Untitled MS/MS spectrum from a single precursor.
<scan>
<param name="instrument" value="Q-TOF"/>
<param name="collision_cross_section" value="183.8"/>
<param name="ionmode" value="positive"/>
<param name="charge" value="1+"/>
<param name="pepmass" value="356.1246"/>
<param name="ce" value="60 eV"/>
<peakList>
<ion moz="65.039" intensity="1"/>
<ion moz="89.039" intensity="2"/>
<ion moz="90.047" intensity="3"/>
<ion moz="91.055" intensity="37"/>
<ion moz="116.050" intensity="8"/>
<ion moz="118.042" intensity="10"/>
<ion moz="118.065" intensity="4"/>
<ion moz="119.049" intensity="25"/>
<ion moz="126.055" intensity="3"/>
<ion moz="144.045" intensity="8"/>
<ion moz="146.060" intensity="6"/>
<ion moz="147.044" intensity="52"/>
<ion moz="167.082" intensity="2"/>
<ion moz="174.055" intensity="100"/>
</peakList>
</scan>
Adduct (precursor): [M+H]+. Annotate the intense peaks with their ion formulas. 174.055 C10H8NO2+; 147.044 C9H7O2+; 144.045 C9H6NO+; 119.049 C8H7O+; 91.055 C7H7+. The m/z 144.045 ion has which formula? C9H6NO+. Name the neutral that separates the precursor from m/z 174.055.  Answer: C8H10N2O3. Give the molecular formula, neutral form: C18H17N3O5. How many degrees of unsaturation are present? 12. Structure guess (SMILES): Cc1ccc2c(c1)C(=O)N(CC(=O)N1CC3C(=O)N(C)C(=O)C3C1)C2=O.
